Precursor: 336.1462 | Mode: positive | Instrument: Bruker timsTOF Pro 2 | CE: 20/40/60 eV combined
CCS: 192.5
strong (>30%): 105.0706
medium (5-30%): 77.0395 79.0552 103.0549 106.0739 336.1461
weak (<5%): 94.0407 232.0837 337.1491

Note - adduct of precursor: [M+H]+
Best-fit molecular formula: C18H17N5O2
For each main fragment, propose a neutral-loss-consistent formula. 105.0706 C8H9+, 103.0549 C8H7+, 79.0552 C6H7+, 77.0395 C6H5+
Any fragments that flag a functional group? 77.0395 = phenyl
Structure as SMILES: Cc1ccc(Cn2cccc(NC(=O)c3nccnc3N)c2=O)cc1
